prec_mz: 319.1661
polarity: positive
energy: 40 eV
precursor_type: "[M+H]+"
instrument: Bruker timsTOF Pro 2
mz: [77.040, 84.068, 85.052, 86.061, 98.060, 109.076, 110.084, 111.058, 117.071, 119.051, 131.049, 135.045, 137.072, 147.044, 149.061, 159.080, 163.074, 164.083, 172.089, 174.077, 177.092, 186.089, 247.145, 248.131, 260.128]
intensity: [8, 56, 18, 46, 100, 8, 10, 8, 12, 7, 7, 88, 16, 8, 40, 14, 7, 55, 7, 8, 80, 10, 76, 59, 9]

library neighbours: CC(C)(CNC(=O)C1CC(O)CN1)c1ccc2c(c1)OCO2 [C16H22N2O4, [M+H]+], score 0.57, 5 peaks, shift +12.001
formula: C17H22N2O4
fragments: 248.131 C14H18NO3+; 247.145 C14H19N2O2+; 177.092 C11H13O2+; 164.083 C10H12O2+; 135.045 C8H7O2+; 98.060 C5H8NO+; 86.061 C4H8NO+; 84.068 C4H8N2+
rdbe: 8
groups: amide; lactam; benzene ring
smiles: CC1(C)Cc2cccc(OCC(=O)N3CCNC(=O)CC3)c2O1
